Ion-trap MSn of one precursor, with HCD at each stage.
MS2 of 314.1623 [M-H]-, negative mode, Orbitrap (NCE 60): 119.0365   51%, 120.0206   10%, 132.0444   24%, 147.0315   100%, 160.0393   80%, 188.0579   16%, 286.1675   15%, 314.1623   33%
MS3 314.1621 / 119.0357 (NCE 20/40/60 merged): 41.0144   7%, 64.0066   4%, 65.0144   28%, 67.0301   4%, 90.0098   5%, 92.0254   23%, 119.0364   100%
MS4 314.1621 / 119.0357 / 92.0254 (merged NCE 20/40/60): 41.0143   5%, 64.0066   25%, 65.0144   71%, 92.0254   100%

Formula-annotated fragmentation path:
C16H20N5O2-, minus C11H17NO2 gives C5H3N4-, minus CHN gives C4H2N3-
- So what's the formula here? C16H21N5O2
- Tentative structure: CC(C)(C)C1CCN(C(=O)c2nc3cncnc3[nH]c2=O)CC1
